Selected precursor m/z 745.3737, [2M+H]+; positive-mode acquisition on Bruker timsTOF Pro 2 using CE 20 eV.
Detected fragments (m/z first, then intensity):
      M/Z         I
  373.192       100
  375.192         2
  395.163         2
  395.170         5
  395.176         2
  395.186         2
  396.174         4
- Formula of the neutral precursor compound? C24H24N2O2
- Main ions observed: 373.192 C24H25N2O2+
